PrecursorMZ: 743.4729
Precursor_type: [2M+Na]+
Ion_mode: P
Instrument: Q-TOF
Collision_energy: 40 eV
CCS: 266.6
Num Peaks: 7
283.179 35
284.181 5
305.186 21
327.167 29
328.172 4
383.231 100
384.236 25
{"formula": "C21H32N2O3", "precursor_ion": "C42H64N4NaO6+", "fragments": "383.231 C21H32N2NaO3+; 327.167 C17H24N2NaO3+; 305.186 C17H25N2O3+; 283.179 C16H24N2NaO+", "smiles": "Cc1cccc(CC(=O)N2CC(C)C(C)(CNC(=O)OC(C)(C)C)C2)c1"}
